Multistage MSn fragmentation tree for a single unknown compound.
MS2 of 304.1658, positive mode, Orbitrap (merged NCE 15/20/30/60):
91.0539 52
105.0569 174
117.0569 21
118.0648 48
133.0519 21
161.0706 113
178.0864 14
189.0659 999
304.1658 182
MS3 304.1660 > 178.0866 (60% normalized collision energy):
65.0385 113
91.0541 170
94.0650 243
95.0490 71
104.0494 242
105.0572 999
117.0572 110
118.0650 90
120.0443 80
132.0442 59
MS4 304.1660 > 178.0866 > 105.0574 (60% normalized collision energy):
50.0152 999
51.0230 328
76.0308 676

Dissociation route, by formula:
C16H22N3O3+ -(C6H10N2O)-> C10H12NO2+ -(C3H5O2)-> C7H7N+
1. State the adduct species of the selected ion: [M+H]+
2. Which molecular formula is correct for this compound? C16H21N3O3
3. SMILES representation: CC1CCOCCN1C(=O)c1ccc(N2CCNC2=O)cc1
